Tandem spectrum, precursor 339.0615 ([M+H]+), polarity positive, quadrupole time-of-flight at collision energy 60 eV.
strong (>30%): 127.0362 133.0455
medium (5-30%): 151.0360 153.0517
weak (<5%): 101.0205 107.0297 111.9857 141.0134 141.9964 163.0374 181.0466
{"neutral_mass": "338.0537", "precursor_ion": "C15H13F2N2O3S+", "formula": "C15H12F2N2O3S", "groups": "carboxylic acid; amide; benzene ring; thiazole; aryl fluoride", "smiles": "c1cc(F)c(C2CC2C(=O)NCc2nc(C(=O)O)cs2)cc1F"}
